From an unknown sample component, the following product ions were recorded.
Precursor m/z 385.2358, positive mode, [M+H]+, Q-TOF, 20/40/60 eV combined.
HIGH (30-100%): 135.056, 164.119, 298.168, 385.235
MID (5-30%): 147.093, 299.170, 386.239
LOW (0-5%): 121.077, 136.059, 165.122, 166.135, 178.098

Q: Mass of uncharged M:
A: 384.2274
Q: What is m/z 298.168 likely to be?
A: C16H20N5O+
Q: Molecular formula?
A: C20H28N6O2
Q: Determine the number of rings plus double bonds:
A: 10
Q: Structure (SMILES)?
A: O=C(c1n[nH]c2c1CCC2)N1CCCC(c2[nH]ncc2CN2CCOCC2)C1
Q: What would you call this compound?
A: 4-{[5-(1-{1H,4H,5H,6H-cyclopenta[c]pyrazole-3-carbonyl}piperidin-3-yl)-1H-pyrazol-4-yl]methyl}morpholine
